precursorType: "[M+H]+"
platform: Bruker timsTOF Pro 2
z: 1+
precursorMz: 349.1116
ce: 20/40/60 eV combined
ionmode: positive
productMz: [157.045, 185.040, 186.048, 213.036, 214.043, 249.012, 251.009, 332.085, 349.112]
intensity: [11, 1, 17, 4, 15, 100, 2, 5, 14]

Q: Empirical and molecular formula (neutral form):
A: C18H18ClFN2O2
Q: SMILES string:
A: NC1CCN(C(=O)c2cc(Cl)ccc2Oc2ccc(F)cc2)CC1
